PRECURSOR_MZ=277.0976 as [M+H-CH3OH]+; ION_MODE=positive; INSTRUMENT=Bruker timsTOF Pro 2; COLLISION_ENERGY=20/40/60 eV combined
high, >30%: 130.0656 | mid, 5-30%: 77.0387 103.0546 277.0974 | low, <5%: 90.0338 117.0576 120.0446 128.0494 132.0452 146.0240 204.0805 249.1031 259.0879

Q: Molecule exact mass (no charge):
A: 308.1161
Q: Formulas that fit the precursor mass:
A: C18H16N2O3 (+1.4 ppm), C10H20N4O5S (+3.6 ppm), C11H21FN4OS2 (+8.0 ppm); 44 CHNOPSFCl formulas within 10 ppm
Q: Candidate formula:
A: C18H16N2O3
Q: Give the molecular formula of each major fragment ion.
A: 249.1031 C16H13N2O+; 130.0656 C9H8N+; 77.0387 C6H5+
Q: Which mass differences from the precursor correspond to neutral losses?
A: CO (carbon monoxide) to 249.1031
Q: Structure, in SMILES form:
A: COC(=O)c1ccccc1NC(=O)Cc1c[nH]c2ccccc12
Q: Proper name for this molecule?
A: methyl 2-[2-(1H-indol-3-yl)acetamido]benzoate
